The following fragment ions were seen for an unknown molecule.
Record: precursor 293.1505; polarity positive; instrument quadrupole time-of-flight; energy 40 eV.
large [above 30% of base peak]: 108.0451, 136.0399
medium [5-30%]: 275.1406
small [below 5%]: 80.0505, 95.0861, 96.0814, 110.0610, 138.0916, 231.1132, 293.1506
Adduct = [M+H]+
Formula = C15H20N2O4
Smiles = Cn1c(C(=O)N2CCCC(CCC(=O)O)C2)cccc1=O
Name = 3-[1-(1-methyl-6-oxo-1,6-dihydropyridine-2-carbonyl)piperidin-3-yl]propanoic acid
